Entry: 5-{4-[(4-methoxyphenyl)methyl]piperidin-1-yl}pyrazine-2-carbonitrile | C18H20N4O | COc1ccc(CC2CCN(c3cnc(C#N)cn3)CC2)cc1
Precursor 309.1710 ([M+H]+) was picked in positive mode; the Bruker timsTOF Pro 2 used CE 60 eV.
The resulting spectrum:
mz:121.065 ab:100
mz:106.041 ab:45
mz:133.053 ab:36
mz:91.055 ab:34
mz:77.040 ab:23
mz:104.025 ab:20
mz:78.047 ab:17
mz:77.014 ab:16
CCS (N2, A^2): 174.1
